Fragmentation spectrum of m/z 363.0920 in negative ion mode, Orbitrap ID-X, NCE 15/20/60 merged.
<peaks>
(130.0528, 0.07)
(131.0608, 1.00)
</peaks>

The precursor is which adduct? [M-H]-
What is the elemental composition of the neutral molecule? C19H16N4O2S
Identify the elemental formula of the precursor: C19H15N4O2S-
Write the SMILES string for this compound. c1(CSc2nnnn2-c2ccc(C)cc2)cc(=O)oc2cc(C)ccc12
